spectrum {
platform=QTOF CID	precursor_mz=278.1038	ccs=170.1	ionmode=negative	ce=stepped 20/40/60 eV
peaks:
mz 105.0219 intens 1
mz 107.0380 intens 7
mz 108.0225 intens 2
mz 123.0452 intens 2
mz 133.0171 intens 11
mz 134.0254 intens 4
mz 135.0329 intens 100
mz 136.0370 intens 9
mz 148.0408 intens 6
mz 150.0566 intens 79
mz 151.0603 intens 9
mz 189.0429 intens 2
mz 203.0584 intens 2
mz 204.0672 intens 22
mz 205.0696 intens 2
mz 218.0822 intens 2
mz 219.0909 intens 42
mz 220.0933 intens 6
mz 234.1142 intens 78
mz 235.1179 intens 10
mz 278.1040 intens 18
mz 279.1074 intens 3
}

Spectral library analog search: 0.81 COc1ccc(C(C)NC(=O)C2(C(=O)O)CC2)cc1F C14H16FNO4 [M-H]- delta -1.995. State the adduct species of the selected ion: [M-H]-. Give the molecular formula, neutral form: C14H17NO5. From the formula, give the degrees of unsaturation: 7. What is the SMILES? COc1ccc(CNC(=O)C2(C(=O)O)CC2)cc1OC. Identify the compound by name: 1-{[(3,4-dimethoxyphenyl)methyl]carbamoyl}cyclopropane-1-carboxylic acid.
